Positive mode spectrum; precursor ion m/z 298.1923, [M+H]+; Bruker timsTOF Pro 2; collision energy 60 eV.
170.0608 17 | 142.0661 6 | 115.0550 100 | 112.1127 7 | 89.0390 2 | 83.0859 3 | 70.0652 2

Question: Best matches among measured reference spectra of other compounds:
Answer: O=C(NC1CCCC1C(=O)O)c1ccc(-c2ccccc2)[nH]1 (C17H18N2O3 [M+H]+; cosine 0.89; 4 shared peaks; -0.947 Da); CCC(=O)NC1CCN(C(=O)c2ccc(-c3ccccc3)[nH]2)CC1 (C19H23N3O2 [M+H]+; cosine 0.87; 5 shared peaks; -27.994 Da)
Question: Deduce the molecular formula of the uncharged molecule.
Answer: C18H23N3O
Question: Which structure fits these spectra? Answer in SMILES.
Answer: c1ccc(-c2ccc(C(=O)N3CCC(C)CC3CN)[nH]2)cc1
